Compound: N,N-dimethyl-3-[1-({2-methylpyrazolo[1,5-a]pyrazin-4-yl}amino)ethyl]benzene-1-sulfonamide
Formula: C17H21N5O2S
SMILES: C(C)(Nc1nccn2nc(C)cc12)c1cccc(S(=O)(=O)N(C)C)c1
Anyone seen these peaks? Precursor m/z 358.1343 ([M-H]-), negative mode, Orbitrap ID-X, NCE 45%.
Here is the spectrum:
mzs: [63.9619,64.9697,91.0299,106.0406,108.0120,132.0563,141.0009,146.0721,147.0671,173.0828,235.0987,250.1222,251.0944,253.1095,299.0612]
intensities: [0.12,0.18,0.04,0.28,1.00,0.13,0.04,0.06,0.47,0.16,0.19,0.09,0.03,0.15,0.98]
annotation: ["O2S-","HO2S-",null,null,"C2H6NO2S-","C7H6N3-","C6H5O2S-","C8H8N3-","C7H7N4-","C9H9N4-","C14H11N4-",null,null,null,"C14H11N4O2S-"]
